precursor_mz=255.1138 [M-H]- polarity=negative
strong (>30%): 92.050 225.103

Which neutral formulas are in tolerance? C15H16N2O2 (-0.4 ppm), C7H18ClFN6O (-1.5 ppm), C10H19F3N2S (-4.0 ppm), C12H17FN2O3 (-4.9 ppm); 11 CHNOPSFCl formulas within 5 ppm. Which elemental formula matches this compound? C15H16N2O2. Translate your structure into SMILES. O=C(Cc1cccnc1)NC(CO)c1ccccc1. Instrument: Orbitrap ID-X. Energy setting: 20% (normalized).
